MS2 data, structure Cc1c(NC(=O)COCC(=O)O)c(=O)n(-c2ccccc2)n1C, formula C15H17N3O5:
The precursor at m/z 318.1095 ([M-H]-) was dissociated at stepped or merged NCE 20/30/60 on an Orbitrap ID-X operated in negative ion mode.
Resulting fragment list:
strong (>30%): 92.0501 318.1087
medium (5-30%): 71.0133 72.9925 75.0082 111.0559 115.0030 123.0559 141.0663 143.0818 187.0743 202.0977 214.0619 229.0848 230.0925 303.0852
